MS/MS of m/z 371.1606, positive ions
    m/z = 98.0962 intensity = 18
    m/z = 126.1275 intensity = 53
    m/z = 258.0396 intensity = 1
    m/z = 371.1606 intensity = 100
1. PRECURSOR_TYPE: [M+H]+
2. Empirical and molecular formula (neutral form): C21H26N2S2
3. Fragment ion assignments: 126.1275 C8H16N+, 98.0962 C6H12N+
4. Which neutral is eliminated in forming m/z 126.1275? C13H11NS2
5. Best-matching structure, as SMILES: CSc1ccc2c(c1)N(CCC1CCCCN1C)c1ccccc1S2
6. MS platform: Orbitrap ID-X
7. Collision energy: 20% (normalized)
